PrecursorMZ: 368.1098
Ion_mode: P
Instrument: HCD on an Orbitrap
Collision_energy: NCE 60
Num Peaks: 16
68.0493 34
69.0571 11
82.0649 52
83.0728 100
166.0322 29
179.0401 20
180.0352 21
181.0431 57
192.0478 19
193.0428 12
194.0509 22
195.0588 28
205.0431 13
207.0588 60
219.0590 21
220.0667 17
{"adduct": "[M+H]+", "formula": "C16H21N3O3S2", "fragments": "207.0588 C10H11N2OS+; 195.0588 C9H11N2OS+; 194.0509 C9H10N2OS+; 181.0431 C8H9N2OS+; 166.0322 C8H8NOS+; 83.0728 C5H9N+; 82.0649 C5H8N+; 68.0493 C4H6N+", "groups": "methoxy; sulfonamide; benzene ring; thiazole", "name": "2-[4-(cyclopropanesulfonyl)-1,4-diazepan-1-yl]-5-methoxy-1,3-benzothiazole", "smiles": "COc1ccc2sc(N3CCCN(S(=O)(=O)C4CC4)CC3)nc2c1"}
